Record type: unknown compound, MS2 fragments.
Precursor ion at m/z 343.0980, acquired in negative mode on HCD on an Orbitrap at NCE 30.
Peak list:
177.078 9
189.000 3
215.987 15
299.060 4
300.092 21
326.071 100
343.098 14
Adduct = [M-H]-
Formula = C15H16N6O2S
Smiles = N(C(=O)c1cc(C)nn1CC)c1nc(-c2c[nH]c(C(N)=O)c2)cs1
Name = N-[4-(5-carbamoyl-1H-pyrrol-3-yl)-1,3-thiazol-2-yl]-1-ethyl-3-methyl-1H-pyrazole-5-carboxamide
